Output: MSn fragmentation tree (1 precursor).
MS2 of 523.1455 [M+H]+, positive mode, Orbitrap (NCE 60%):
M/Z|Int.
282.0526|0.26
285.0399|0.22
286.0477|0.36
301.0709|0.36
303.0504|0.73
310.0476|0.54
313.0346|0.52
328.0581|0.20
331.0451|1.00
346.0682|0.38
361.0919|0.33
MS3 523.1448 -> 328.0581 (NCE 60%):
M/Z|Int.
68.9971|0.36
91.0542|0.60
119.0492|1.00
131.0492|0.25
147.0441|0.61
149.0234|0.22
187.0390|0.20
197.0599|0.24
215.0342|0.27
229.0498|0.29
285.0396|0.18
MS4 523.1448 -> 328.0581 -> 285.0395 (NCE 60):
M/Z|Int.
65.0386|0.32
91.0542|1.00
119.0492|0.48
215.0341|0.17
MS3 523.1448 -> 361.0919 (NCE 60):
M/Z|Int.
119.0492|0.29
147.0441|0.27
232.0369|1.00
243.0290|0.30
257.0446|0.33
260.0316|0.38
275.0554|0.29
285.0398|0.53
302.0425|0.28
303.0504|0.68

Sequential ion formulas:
C24H27O13+ -(C7H15O6)-> C17H12O7+ -(C2H3O)-> C15H9O6+
C24H27O13+ -(C6H10O5)-> C18H17O8+
1. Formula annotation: C24H26O13
2. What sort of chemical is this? Isoflavonoid O-glycosides
3. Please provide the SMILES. COc1cc(OC)c(-c2coc3cc(OC4OC(CO)C(O)C(O)C4O)c(OC)c(O)c3c2=O)cc1O
